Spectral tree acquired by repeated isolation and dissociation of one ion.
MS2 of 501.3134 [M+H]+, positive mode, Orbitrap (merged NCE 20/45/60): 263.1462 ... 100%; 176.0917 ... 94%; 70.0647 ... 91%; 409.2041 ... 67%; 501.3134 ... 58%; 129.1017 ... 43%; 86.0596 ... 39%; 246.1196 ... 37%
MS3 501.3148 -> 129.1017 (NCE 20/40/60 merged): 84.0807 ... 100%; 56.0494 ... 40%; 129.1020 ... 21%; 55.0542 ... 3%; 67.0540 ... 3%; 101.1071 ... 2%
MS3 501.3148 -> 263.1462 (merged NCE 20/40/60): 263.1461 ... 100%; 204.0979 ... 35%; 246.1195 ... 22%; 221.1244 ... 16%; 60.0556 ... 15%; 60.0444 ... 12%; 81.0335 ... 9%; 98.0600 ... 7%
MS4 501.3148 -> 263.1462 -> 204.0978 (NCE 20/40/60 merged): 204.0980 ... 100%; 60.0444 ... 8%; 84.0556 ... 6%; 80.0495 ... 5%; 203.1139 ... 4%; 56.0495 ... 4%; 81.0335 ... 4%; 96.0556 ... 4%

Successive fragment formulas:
C21H41N8O6+ -(C15H28N6O5)-> C6H13N2O+
Formula: C21H40N8O6
Class: Polypeptides
Smiles: N(C(=O)C(N)C(C)O)C(CCCCN)C(=O)N1CCCC1C(=O)NC(CCCN=C(N)N)C(=O)O
Name: Tuftsin
